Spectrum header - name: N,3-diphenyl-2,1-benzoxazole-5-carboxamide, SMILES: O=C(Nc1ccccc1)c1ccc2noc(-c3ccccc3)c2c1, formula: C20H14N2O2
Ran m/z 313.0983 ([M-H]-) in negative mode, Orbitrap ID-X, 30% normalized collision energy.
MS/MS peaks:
153.034 / 0.04
193.053 / 0.06
194.060 / 1.00
196.040 / 0.03
311.082 / 0.11
313.097 / 0.21
